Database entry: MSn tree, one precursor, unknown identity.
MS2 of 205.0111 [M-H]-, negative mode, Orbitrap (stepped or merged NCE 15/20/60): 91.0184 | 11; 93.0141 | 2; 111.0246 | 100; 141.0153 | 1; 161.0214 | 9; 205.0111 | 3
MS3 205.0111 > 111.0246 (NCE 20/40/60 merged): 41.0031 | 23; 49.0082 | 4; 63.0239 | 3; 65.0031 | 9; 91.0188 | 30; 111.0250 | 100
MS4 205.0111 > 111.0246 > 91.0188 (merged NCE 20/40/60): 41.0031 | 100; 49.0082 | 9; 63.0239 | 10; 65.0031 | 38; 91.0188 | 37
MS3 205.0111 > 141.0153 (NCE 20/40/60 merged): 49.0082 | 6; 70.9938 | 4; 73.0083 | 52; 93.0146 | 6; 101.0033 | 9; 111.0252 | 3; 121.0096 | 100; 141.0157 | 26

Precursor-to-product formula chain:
C8H4F3O3- -(C2F2O2)-> C6H4FO- -(FH)-> C6H3O-
C8H4F3O3- -(CHFO2)-> C7H3F2O-
1. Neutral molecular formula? C8H5F3O3
2. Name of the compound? 2-(difluoromethoxy)-4-fluorobenzoic acid
3. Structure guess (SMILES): O=C(O)c1ccc(F)cc1OC(F)F
